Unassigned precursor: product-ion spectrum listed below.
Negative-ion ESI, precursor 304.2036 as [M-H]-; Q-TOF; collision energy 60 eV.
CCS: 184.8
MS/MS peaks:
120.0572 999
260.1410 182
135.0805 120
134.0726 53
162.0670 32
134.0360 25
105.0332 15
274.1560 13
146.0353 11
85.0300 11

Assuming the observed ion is [M-H]-, M is 304.2036 + 1.0073 = 305.2109 Da.
With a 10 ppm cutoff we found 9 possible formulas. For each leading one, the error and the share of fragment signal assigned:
C17H27N3O2 +1.8 ppm, 100%
C15H32NO3P -3.6 ppm, 90%
C16H32ClNO2 -4.2 ppm, 88%
C10H24FN9O +6.9 ppm, 23%
C15H26F3N3 +9.8 ppm, 26%
In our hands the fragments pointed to C17H27N3O2: +1.8 ppm, RDBE 6.
Peak-by-peak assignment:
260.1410 C14H18N3O2-, loss of C3H8
162.0670 C8H8N3O-, loss of C9H18O
134.0726 C7H8N3-, loss of C10H18O2
The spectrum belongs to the C17H27N3O2 compound CCN(CC)c1ccc(NC(=O)C2CCOC2C(C)C)cn1.
